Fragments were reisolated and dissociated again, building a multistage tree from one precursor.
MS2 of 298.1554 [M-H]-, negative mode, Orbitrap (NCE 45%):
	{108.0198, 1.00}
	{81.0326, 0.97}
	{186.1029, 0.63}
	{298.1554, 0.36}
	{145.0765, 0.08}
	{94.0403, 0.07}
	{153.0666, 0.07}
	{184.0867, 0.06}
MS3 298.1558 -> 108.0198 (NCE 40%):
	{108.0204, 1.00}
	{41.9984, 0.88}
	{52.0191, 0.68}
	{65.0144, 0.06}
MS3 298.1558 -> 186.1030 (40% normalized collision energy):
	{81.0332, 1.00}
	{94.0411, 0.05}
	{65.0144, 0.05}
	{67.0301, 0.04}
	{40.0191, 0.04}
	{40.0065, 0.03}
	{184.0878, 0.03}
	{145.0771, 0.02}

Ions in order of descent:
C17H20N3O2- -(C13H18O)-> C4H2N3O-
C17H20N3O2- -(C6H8O2)-> C11H12N3-
Give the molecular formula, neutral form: C17H21N3O2. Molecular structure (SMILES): n1(Cc2cccc(C)c2)nccc1NC(=O)C1CCOCC1.
